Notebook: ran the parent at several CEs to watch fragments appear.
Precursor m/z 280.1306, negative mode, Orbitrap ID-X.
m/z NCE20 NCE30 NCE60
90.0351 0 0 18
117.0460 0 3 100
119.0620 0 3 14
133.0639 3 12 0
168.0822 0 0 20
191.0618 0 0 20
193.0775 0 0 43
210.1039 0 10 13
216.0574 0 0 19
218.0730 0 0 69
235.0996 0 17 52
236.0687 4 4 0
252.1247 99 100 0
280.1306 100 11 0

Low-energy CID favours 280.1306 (C14H14N7-), whereas high-energy CID favours 117.0460 (C7H5N2-).
ADDUCT	[M-H]-
FORMULA	C14H15N7
CLASS	Benzene and substituted derivatives / Phenylhydrazines
NAME	Diminazene
SMILES	N=C(N)c1ccc(NN=Nc2ccc(C(=N)N)cc2)cc1
